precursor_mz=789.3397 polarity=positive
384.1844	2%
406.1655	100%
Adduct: [2M+Na]+
Formula: C20H22FN5O2
Precursor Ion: C40H44F2N10NaO4+
Fragments: 406.1655 C20H22FN5NaO2+
Rdbe: 12
Instrument: Bruker timsTOF Pro 2
Collision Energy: 40 eV
Ccs: 270.8
